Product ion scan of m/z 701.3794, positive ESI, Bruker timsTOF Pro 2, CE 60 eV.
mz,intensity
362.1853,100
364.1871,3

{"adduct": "[2M+Na]+", "formula": "C20H25N3O2", "precursor_ion": "C40H50N6NaO4+"}
